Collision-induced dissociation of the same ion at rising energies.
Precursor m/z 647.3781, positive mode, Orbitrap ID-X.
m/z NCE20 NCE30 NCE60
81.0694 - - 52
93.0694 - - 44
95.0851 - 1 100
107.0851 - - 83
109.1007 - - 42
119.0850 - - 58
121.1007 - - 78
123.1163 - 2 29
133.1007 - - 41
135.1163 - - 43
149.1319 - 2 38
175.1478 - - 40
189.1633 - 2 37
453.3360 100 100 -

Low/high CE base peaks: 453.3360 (C30H45O3+) / 95.0851 (C7H11+).
Ion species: [M+H]+
Which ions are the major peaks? 453.3360 C30H45O3+; 189.1633 C14H21+; 175.1478 C13H19+; 149.1319 C11H17+; 135.1163 C10H15+; 133.1007 C10H13+; 123.1163 C9H15+; 121.1007 C9H13+
Which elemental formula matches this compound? C36H54O10
Based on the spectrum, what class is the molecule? Lipids and lipid-like molecules > Prenol lipids
To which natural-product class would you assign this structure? Terpenoids; Triterpenoids
Structure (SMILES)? CC1(C(=O)O)CCC2(C)CCC3(C)C(=CC(=O)C4C5(C)CCC(OC6OC(C(=O)O)C(O)C(O)C6O)C(C)(C)C5CCC43C)C2C1
State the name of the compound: Monoglucuronylglycyrrhetinic acid
